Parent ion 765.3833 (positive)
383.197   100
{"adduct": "[2M+H]+", "formula": "C22H26N2O4", "smiles": "CC(C)C(NC(=O)N1CCc2ccc(O)cc2C1)c1ccc2c(c1)OCCO2", "instrument": "Bruker timsTOF Pro 2", "collision_energy": "20 eV", "ccs": "274.0"}
